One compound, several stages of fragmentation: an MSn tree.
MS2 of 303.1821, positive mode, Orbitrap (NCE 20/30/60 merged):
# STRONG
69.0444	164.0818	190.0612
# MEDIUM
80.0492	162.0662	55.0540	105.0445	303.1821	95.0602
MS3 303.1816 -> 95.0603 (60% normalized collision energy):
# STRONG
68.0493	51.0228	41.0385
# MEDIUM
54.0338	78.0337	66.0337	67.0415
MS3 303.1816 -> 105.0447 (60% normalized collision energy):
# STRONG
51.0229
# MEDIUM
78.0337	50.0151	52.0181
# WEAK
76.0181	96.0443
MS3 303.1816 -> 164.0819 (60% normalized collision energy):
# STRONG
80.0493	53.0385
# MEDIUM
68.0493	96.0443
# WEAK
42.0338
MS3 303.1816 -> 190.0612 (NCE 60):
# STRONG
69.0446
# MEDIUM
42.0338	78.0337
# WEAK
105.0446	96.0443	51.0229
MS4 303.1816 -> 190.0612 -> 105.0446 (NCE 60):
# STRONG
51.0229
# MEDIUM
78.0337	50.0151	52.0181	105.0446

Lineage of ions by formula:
C16H23N4O2+ -(C11H16N2O2)-> C5H7N2+
C16H23N4O2+ -(C10H18N2O2)-> C6H5N2+
C16H23N4O2+ -(C8H13NO)-> C8H10N3O+
C16H23N4O2+ -(C7H15N)-> C9H8N3O2+ -(C3H3NO2)-> C6H5N2+
Q: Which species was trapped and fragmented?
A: [M+H]+
Q: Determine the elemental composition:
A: C16H22N4O2
Q: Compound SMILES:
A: Cc1nc(Cn2cccc2C(=O)NC2CCCCCC2)no1
